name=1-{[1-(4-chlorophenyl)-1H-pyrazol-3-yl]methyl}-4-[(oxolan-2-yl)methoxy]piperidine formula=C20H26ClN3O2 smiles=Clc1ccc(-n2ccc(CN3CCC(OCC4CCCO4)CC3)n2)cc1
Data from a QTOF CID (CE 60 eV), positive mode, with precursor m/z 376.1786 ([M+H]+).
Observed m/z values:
191.0377   100 <C10H8ClN2+>
156.0692   36
151.0192   21
155.0615   18
129.0581   17
150.0113   16
164.0274   12
111.0002   11 <C6H4Cl+>
128.0502   7 <C9H6N+>
138.0114   6
